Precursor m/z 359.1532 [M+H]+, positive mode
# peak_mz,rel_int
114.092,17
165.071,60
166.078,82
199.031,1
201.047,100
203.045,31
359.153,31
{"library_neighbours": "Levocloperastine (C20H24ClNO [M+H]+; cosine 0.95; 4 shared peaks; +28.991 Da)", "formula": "C20H23ClN2O2", "fragments": "201.047 C13H10Cl+, 166.078 C13H10+, 165.071 C13H9+", "smiles": "O=C(CN1CCC(O)CC1)NC(c1ccccc1)c1ccc(Cl)cc1", "instrument": "Bruker timsTOF Pro 2", "collision_energy": "20/40/60 eV combined", "ccs": "196.5"}
